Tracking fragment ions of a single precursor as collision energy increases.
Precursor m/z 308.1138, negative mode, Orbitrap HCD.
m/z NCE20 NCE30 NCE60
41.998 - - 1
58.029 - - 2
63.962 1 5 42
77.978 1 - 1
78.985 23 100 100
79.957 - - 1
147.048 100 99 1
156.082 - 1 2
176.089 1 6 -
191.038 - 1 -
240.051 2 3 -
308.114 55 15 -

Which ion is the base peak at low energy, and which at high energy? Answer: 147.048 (C6H11O2S-) and 78.985 (CH3O2S-), respectively.
ADDUCT: [M-H]-
FORMULA: C13H21F2NO3S
SMILES: C1(NC(=O)CS(=O)(=O)C2CCCC2)CCC(F)(F)CC1
